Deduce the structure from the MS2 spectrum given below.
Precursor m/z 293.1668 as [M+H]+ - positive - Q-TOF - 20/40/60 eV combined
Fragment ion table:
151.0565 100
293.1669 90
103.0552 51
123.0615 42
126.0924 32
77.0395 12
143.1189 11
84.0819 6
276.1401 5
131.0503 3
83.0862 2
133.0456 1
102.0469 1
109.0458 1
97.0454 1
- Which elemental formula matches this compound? C16H21FN2O2
- Structure, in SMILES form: NC1CCC(CC(=O)NC2CCOc3c(F)cccc32)C1
